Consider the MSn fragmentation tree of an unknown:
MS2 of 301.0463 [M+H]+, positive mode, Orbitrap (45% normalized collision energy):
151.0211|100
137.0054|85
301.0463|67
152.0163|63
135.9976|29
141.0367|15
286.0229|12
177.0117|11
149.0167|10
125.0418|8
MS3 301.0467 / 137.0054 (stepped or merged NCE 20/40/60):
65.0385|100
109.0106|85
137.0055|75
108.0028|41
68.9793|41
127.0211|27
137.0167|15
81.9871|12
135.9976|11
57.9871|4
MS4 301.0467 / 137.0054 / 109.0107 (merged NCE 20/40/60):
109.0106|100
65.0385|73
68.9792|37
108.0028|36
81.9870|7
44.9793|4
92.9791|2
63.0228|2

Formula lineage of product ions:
C15H13N2OS2+, minus C8H8N2S gives C7H5OS+, minus CO gives C6H5S+
1. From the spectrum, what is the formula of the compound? C15H12N2OS2
2. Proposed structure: CSc1cccc(C(=O)Nc2ccc3scnc3c2)c1
